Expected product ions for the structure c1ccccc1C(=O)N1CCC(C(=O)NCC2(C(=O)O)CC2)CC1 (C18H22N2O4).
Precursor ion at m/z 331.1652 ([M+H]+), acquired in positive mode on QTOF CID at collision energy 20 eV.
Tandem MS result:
m/z       INTENSITY
-------------------
105.034   23
112.077   2
116.072   2
188.108   11
209.130   6
215.119   52
216.102   20
234.113   3
313.155   16
331.166   100
